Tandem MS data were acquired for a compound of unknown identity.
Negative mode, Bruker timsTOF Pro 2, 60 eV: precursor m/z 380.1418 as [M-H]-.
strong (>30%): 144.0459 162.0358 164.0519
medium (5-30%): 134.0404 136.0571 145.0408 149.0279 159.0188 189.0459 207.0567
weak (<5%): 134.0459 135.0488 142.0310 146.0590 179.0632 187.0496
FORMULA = C21H20FN3O3
SMILES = O=C1CCc2cc(C(=O)NC3CCC(=O)NC3c3ccccc3)c(F)cc2N1
NAME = rac-7-fluoro-2-oxo-N-[(2R,3S)-6-oxo-2-phenylpiperidin-3-yl]-1,2,3,4-tetrahydroquinoline-6-carboxamide
